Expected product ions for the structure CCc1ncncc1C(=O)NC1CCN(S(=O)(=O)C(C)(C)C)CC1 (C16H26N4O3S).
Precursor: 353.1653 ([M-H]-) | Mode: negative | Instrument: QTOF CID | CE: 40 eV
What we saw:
Large, >30%: [107.0619 [C6H7N2-]]
Medium, 5-30%: [204.1149 [C11H14N3O-] 233.1413 [C12H17N4O-] 353.1653 [C16H25N4O3S-] 189.0722 136.0439 [C4H10NO2S-] 176.0831 [C9H10N3O-] 79.0301 [C4H3N2-] 121.0331 [C4H9O2S-] 231.1247 [C12H15N4O-]]
Small, <5%: [150.0663 [C7H8N3O-]]
CCS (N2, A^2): 189.9
